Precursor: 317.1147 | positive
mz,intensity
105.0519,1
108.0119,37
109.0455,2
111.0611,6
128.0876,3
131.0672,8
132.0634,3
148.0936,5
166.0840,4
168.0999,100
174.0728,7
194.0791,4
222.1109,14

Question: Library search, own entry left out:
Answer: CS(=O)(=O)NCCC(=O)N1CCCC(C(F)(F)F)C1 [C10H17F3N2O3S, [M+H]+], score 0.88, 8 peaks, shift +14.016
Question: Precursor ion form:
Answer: [M+H]+
Question: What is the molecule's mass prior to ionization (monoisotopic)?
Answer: 316.1068
Question: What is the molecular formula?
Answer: C11H19F3N2O3S
Question: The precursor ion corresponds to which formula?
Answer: C11H20F3N2O3S+
Question: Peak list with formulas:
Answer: 222.1109 C10H15F3NO+; 174.0728 C8H10F2NO+; 168.0999 C7H13F3N+; 131.0672 C7H9F2+; 108.0119 C2H6NO2S+
Question: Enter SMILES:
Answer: CC1C(C(F)(F)F)CCCN1C(=O)CCNS(C)(=O)=O
Question: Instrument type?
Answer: Bruker timsTOF Pro 2
Question: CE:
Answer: 40 eV
Question: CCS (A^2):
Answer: 165.7
